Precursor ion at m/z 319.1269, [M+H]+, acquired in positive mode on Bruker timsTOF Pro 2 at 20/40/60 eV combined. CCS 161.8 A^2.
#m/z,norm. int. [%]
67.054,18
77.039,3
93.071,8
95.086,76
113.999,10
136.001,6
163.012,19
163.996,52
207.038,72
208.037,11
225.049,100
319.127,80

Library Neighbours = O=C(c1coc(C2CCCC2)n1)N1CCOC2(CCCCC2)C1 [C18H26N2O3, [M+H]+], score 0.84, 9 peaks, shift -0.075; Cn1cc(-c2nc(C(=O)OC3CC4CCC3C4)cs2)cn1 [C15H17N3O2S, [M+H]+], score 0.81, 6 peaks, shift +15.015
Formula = C14H17F3N2O3
Precursor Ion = C14H18F3N2O3+
Groups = amide; morpholine; trifluoromethyl
Smiles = O=C(c1ncoc1C(F)(F)F)N1CCOC2(CCCCC2)C1
